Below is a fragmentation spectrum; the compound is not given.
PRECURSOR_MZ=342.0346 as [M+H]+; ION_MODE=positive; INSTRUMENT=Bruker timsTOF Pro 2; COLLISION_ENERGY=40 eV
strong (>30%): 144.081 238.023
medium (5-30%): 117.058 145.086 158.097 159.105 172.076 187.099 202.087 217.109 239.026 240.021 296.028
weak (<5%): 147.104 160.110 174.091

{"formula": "C14H16BrNO4", "name": "2-[2-(5-bromo-3,3-dimethyl-2,3-dihydro-1H-indol-1-yl)-2-oxoethoxy]acetic acid", "smiles": "CC1(C)CN(C(=O)COCC(=O)O)c2ccc(Br)cc21"}
